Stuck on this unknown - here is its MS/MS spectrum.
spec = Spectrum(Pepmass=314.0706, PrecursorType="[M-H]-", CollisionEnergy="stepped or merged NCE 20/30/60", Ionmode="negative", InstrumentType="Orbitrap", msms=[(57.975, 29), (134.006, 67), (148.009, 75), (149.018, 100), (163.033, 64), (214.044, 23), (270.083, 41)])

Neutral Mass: 315.0790
Fragments: 163.033 C8H7N2S-, 149.018 C7H5N2S-, 148.009 C7H4N2S-, 134.006 C7H4NS-
Formula: C14H13N5O2S
Groups: carboxylic acid, benzene ring, pyrrolidine, thiazole
Smiles: O=C(O)c1cn(C2CCN(c3nc4ccccc4s3)C2)nn1
